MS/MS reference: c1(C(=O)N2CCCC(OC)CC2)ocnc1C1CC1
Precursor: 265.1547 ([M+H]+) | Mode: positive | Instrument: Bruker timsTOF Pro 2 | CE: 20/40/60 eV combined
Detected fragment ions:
233.1294 (1000)
136.0399 (925)
108.0449 (482)
80.0496 (371)
265.1550 (242)
179.0820 (141)
81.0335 (131)
109.0288 (64)
165.0665 (46)
122.0602 (37)
156.1019 (36)
78.0337 (32)
79.0546 (23)
81.0700 (23)
96.0801 (20)
CCS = 155.8
